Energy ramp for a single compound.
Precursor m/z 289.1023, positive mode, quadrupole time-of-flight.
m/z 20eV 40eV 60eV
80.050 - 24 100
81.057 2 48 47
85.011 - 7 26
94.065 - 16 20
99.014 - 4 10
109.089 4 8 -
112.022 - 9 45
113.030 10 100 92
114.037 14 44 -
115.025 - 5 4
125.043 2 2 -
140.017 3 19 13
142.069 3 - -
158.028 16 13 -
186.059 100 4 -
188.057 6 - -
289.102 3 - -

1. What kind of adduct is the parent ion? [M+H]+
2. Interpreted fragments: 140.017 C6H6NOS+, 114.037 C5H8NS+, 113.030 C5H7NS+, 112.022 C5H6NS+
3. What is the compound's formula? C12H17FN2O3S
4. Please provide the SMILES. CCOC(=O)c1sc(NC(=O)NCCCF)cc1C
